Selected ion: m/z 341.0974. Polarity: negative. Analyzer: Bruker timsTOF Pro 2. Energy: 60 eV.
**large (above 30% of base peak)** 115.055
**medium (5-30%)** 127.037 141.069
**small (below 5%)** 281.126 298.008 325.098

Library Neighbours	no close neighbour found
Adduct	[M-H]-
Neutral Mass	342.1038
Formula	C18H18N2O3S
Fragments	115.055 C9H7-
Smiles	C1(C(=O)NCCc2nc(C(=O)O)cs2)CC12CCc1ccccc12
Name	2-[2-({2',3'-dihydrospiro[cyclopropane-1,1'-inden]-3-yl}formamido)ethyl]-1,3-thiazole-4-carboxylic acid
